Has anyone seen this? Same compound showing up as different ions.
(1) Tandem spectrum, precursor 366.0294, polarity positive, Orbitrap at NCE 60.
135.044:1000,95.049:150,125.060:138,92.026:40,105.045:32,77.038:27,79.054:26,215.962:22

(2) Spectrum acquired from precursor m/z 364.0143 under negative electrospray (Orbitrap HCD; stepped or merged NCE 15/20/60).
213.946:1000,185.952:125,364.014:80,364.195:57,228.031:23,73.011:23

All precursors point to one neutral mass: 365.0221 from 366.0294 as [M+H]+, 365.0216 from 364.0143 as [M-H]-.
1. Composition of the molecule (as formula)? C17H13Cl2NO4
2. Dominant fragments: from the [M-H]- precursor, 213.946 C8H2Cl2NO2-; 185.952 C7H2Cl2NO-
3. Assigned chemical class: Organic oxygen compounds > Organooxygen compounds > Carbonyl compounds
4. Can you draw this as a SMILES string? COc1ccc(C(=O)CC2(O)C(=O)Nc3c(Cl)ccc(Cl)c32)cc1
5. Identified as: YK-4-279
